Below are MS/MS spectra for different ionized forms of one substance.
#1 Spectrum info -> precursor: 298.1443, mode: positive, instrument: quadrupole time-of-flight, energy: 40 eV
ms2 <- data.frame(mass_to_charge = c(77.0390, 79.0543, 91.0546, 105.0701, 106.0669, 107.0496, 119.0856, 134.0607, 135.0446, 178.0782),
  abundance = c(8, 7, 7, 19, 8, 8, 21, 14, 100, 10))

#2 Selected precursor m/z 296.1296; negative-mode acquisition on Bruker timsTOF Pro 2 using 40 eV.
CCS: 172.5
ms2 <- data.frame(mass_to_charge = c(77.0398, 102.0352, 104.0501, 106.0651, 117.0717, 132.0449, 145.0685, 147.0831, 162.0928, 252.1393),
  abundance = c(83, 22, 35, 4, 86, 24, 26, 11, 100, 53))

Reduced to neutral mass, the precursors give 297.1370 from 298.1443 as [M+H]+; 297.1369 from 296.1296 as [M-H]-.
Question: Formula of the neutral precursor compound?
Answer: C18H19NO3
Question: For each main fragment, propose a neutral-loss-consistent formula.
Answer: from the [M-H]- precursor, 252.1393 C17H18NO-; 162.0928 C10H12NO-; 117.0717 C9H9-; 104.0501 C7H6N-; 77.0398 C6H5-
Question: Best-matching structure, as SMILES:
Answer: Cc1cccc(CCC(=O)NCc2cccc(C(=O)O)c2)c1
